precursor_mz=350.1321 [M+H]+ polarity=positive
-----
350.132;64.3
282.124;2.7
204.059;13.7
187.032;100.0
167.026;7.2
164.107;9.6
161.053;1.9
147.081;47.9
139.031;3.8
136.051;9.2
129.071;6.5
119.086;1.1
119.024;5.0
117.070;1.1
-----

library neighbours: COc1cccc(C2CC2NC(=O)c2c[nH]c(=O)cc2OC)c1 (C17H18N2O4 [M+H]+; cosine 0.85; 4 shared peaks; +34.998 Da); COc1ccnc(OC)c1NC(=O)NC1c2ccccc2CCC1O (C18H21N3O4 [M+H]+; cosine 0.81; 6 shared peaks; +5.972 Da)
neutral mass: 349.1238
formula: C17H17F2N3O3
smiles: O=C(Nc1ccc(OC(F)F)nc1)NC1c2ccccc2CCC1O
instrument: Bruker timsTOF Pro 2
collision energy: 20 eV
ccs: 182.9
